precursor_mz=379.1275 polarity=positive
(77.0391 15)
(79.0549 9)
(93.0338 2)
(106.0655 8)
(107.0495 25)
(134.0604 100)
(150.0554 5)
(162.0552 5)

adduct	[M+H]+
candidate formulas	C12H26O11S (+1.7 ppm), C19H17F3N2O3 (+2.9 ppm), C16H22Cl2F2N4 (+3.3 ppm); 137 CHNOPSFCl formulas within 10 ppm
formula	C19H17F3N2O3
diagnostic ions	77.0391 = phenyl
smiles	O=C(CCN1C(=O)COc2ccccc21)N(CC(F)F)c1ccc(F)cc1
instrument	Bruker timsTOF Pro 2
collision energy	60 eV
ccs	183.4
